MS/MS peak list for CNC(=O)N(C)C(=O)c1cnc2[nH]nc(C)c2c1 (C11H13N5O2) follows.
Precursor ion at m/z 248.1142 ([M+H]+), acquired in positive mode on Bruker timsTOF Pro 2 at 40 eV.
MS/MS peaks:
[77.039, 5]
[78.034, 7]
[79.055, 3]
[81.045, 8]
[93.045, 6]
[104.050, 6]
[105.045, 5]
[106.066, 16]
[122.072, 2]
[132.056, 54] C7H6N3+
[134.068, 17]
[150.067, 100]
[160.051, 4] C8H6N3O+
[162.067, 31] C8H8N3O+
[178.062, 8]
[191.094, 32] C9H11N4O+
